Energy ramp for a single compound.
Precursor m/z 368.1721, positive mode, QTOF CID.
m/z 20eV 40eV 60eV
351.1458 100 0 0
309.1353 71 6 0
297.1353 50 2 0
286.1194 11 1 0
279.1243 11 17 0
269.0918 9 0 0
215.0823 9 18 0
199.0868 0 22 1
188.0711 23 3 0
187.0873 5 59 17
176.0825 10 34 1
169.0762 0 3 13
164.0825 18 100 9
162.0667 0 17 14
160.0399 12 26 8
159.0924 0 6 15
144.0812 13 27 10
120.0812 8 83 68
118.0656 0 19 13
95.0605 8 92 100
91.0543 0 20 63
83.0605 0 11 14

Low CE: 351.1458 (C19H19N4O3+) most intense. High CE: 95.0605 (C5H7N2+) most intense.
Anyone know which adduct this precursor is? [M+H]+
Product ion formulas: 351.1458 C19H19N4O3+; 309.1353 C17H17N4O2+; 297.1353 C16H17N4O2+; 286.1194 C15H16N3O3+; 279.1243 C16H15N4O+; 215.0823 C12H11N2O2+; 199.0868 C12H11N2O+; 188.0711 C11H10NO2+
Give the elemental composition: C19H21N5O3
What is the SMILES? Cc1cccc(N(CCC(N)=O)C(=O)c2cc(Cn3cc(C)cn3)on2)c1
